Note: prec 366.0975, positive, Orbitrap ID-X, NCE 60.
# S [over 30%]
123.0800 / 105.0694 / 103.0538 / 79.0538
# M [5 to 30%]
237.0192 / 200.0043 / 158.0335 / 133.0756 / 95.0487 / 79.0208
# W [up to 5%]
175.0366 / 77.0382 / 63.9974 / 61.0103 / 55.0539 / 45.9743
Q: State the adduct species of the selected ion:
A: [M+H]+
Q: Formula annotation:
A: C15H18F3NO4S
Q: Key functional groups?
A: amide; sulfone; alcohol; benzene ring; trifluoromethyl
Q: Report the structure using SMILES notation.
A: CS(=O)(=O)c1cc(CNC(=O)C2(O)CCCC2)cc(C(F)(F)F)c1
